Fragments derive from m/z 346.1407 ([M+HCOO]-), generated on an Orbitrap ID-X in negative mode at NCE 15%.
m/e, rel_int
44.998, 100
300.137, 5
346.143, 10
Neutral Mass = 301.1426
Candidate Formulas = C16H19N3O3 (-0.5 ppm), C13H23ClF3NO (+1.6 ppm), C9H19N9OS (-2.8 ppm), C11H22F3N3OS (-3.6 ppm); 15 CHNOPSFCl formulas within 5 ppm
Formula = C16H19N3O3
Smiles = O=C(NCc1cncc(-c2ccoc2)c1)NC1CCOCC1
